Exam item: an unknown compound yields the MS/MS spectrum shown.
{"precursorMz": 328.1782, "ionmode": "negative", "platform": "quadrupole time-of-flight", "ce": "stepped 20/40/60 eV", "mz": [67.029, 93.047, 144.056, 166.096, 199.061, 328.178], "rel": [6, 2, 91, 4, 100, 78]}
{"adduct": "[M-H]-", "formula": "C17H23N5O2", "smiles": "c1cnn(-c2cc(CNC(=O)N(CC)CC3CCOC3)ccn2)c1"}
